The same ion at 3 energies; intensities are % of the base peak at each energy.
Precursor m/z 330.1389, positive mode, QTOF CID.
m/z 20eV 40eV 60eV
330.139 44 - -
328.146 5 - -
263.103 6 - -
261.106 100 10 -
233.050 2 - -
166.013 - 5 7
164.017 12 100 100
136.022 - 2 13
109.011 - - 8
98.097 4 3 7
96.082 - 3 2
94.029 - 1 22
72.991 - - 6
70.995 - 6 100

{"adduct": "[M+H]+", "fragments": "261.106 C14H17N2OS+; 164.017 C8H6NOS+; 136.022 C7H6NS+", "formula": "C16H19N5OS", "smiles": "c1coc(-c2nc(CN3CCCCC3Cn3cncn3)cs2)c1"}
